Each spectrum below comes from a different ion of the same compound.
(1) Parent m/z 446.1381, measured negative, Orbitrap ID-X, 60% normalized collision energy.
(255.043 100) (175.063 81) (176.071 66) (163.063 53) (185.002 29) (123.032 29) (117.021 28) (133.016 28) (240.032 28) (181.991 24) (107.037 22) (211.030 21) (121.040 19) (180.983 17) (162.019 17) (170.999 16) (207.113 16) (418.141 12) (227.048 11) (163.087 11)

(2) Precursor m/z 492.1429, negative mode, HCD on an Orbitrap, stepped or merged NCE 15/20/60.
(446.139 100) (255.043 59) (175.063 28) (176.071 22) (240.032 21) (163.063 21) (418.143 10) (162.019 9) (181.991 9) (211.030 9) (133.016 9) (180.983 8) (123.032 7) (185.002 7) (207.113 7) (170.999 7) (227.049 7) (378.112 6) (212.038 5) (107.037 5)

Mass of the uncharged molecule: 447.1454 from 446.1381 as [M-H]-; 447.1447 from 492.1429 as [M+HCOO]-.
{"formula": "C21H25N3O6S", "fragments": "from the [M-H]- precursor, 255.043 C10H11N2O4S-; 185.002 C6H5N2O3S-; 176.071 C10H10NO2-; 163.063 C9H9NO2-; 123.032 C6H5NO2-", "smiles": "O=C1Nc2cc(S(=O)(=O)N3CCC(C(=O)NCc4ccco4)CC3)ccc2OC1CC", "name": "1-[(2-ETHYL-3-OXO-3,4-DIHYDRO-2H-1,4-BENZOXAZIN-6-YL)SULFONYL]-N-[(FURAN-2-YL)METHYL]PIPERIDINE-4-CARBOXAMIDE"}
